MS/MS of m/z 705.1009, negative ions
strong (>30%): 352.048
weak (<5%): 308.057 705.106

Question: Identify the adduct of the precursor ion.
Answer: [2M-H]-
Question: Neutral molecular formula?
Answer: C13H14F3NO5S
Question: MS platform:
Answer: Bruker timsTOF Pro 2
Question: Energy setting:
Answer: 20 eV
Question: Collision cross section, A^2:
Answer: 260.1
